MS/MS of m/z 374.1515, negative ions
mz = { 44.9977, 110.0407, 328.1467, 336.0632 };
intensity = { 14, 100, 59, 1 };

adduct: [M+HCOO]-
formula: C18H20FN3O2
groups: methoxy; aniline nitrogen; urea; benzene ring; pyrrolidine; aryl fluoride
smiles: COc1ccccc1N1CCC(NC(=O)Nc2cccc(F)c2)C1
instrument: Orbitrap ID-X
collision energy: 20% (normalized)
